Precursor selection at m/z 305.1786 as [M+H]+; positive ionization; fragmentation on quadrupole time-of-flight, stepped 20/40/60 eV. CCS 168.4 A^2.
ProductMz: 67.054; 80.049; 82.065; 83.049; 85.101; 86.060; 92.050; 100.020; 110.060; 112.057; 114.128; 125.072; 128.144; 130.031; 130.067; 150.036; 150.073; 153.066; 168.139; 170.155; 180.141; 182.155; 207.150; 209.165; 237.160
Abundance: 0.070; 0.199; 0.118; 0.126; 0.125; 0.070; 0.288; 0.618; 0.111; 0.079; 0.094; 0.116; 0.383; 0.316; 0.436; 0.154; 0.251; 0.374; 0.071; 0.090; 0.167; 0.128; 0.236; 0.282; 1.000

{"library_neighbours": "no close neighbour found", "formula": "C13H22F2N4O2", "fragments": "128.144 C8H18N+; 114.128 C7H16N+; 86.060 C4H8NO+; 85.101 C6H13+; 67.054 C5H7+", "smiles": "C(C(CC)CC)N(CC)C(=O)c1cn(C(F)(F)CO)nn1"}
